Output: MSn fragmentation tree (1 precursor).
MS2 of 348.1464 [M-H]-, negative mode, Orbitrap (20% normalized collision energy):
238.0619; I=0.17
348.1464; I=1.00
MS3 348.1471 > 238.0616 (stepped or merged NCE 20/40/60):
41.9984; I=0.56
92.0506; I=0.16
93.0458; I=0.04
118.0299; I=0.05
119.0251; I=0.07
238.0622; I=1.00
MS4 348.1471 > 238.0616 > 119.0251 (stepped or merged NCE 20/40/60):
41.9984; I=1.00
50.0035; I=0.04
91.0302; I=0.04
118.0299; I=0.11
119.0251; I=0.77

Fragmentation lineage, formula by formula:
C19H18N5O2- -(C6H10N2)-> C13H8N3O2- -(C7H5NO)-> C6H3N2O-
Question: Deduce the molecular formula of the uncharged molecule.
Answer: C19H19N5O2
Question: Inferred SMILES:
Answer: c1ccc(NC(=O)c2cccc(NC(=O)c3cc(C)nn3CC)c2)nc1
